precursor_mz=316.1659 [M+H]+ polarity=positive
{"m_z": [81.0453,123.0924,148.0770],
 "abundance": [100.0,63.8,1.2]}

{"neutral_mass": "315.1583", "candidate_formulas": "C17H21N3O3 (+1.1 ppm), C12H24F3N3OS (-1.9 ppm), C14H28ClF2NS (-4.1 ppm), C15H18FN7 (-6.8 ppm); 34 CHNOPSFCl formulas within 10 ppm", "formula": "C17H21N3O3", "fragments": "123.0924 C7H11N2+; 81.0453 C4H5N2+", "smiles": "C(C)(C)n1ccc(CN2CCOc3ccccc3C2C(=O)O)n1", "instrument": "Bruker timsTOF Pro 2", "collision_energy": "40 eV", "ccs": "171.9"}
